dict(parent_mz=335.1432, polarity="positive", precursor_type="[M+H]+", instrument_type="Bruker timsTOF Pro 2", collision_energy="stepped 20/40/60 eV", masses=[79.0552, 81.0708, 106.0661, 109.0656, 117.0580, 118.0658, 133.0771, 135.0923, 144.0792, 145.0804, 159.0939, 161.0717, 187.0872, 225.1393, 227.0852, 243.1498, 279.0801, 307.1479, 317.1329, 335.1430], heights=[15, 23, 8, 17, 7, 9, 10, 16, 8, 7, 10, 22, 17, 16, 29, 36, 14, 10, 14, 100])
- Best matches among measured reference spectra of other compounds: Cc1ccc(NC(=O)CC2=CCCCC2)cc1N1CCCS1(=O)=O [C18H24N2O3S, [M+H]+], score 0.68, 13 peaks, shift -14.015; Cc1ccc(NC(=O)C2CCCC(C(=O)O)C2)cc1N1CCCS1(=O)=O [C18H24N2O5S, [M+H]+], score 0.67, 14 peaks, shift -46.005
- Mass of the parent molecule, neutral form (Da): 334.1351
- Formulas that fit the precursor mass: C17H19F5O (+0.9 ppm), C17H22N2O3S (+2.4 ppm), C13H21F2N4O2P (-3.3 ppm), C14H20F2N2O5 (+5.7 ppm), C14H24Cl2N4O (+9.6 ppm); 63 CHNOPSFCl formulas within 10 ppm
- Which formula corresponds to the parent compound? C17H22N2O3S
- Determine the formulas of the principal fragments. 243.1498 C15H19N2O+; 227.0852 C10H15N2O2S+; 81.0708 C6H9+
- IHD? 8
- Name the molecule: N-[3-(1,1-dioxo-1lambda6,2-thiazolidin-2-yl)-4-methylphenyl]-1-methyl-3-methylidenecyclobutane-1-carboxamide
- Connectivity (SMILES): C=C1CC(C)(C(=O)Nc2ccc(C)c(N3CCCS3(=O)=O)c2)C1
